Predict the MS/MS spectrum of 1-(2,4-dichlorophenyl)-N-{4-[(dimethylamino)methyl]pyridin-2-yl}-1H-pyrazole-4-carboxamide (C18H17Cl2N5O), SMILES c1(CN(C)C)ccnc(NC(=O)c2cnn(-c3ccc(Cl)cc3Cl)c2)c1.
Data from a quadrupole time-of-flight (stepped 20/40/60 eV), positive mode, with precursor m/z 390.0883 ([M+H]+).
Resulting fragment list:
(390.089; 100) = C18H18Cl2N5O+
(238.978; 78) = C10H5Cl2N2O+
(372.079; 13) = C18H16Cl2N5+
(176.014; 9)
(171.972; 9)
(333.031; 8) = C15H11Cl2N4O+
(183.973; 8)
(315.021; 7) = C15H9Cl2N4+
(210.983; 5) = C9H5Cl2N2+
(204.010; 5)
(212.999; 3) = C9H7Cl2N2+
(211.967; 3)
(175.007; 2) = C9H4ClN2+
Collision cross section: 205.7
